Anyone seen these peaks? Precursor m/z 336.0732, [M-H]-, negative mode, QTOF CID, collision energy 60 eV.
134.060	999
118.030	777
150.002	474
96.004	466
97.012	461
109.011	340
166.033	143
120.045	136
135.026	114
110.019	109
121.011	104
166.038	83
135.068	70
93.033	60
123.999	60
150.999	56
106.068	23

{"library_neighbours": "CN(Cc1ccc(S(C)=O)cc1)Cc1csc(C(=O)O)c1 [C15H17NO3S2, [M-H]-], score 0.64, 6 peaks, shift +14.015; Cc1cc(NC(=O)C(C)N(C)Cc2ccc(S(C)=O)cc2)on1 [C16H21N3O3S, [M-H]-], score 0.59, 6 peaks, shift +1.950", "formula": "C16H19NO3S2", "precursor_ion": "C16H18NO3S2-", "smiles": "Cc1sc(C(=O)O)cc1CN(C)Cc1ccc(S(C)=O)cc1"}
